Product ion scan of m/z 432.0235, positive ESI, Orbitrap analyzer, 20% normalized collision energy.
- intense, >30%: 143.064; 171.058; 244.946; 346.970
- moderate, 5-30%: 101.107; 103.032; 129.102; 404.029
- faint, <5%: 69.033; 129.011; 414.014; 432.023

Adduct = [M+H]+
Formula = C15H18IN3O2S
Smiles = CCC1C(=O)NCCN1C(=S)NC(=O)c1ccc(C)c(I)c1
Name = N-(2-ethyl-3-oxopiperazine-1-carbonothioyl)-3-iodo-4-methylbenzamide
